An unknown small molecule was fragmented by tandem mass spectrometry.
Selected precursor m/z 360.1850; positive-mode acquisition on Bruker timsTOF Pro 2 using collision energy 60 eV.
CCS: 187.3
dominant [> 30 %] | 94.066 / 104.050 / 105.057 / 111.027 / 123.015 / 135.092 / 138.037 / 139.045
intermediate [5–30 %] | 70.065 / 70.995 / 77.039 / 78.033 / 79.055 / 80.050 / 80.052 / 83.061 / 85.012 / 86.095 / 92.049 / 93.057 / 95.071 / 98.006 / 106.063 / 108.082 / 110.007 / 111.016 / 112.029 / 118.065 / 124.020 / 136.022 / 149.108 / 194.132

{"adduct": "[M+H]+", "neutral_mass": "359.1780", "precursor_ion": "C18H26N5OS+", "fragments": "139.045 C7H9NS+; 138.037 C7H8NS+; 135.092 C8H11N2+; 123.015 C6H5NS+; 105.057 C7H7N+; 104.050 C7H6N+; 94.066 C6H8N+; 93.057 C6H7N+", "formula": "C18H25N5OS", "rdbe": "9", "groups": "lactam, secondary amine, pyrazole, thiazole", "smiles": "Cc1c(C2C(CNCc3cnc(C4CC4)s3)CC(=O)N2C)cnn1C"}
